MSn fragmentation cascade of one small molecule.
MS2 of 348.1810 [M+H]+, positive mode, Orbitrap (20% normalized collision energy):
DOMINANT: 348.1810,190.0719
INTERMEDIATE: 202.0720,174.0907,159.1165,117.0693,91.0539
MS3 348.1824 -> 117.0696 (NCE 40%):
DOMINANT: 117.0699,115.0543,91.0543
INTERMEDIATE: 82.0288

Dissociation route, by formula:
C20H22N5O+ -(C11H13N5O)-> C9H9+
State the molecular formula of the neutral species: C20H21N5O. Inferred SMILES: CC1CCC(c2ccccc2)N(C(=O)c2cccc(-n3cncn3)n2)C1.
